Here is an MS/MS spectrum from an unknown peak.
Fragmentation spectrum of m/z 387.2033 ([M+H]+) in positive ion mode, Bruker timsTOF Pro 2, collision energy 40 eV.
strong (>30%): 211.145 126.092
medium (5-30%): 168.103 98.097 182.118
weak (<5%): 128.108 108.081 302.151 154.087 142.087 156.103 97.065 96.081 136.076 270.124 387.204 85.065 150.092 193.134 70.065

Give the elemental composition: C20H26N4O4. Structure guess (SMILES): O=C1CN(C(=O)CN2CCC(C(O)C(=O)NC3CC3)CC2)c2ccccc2N1.
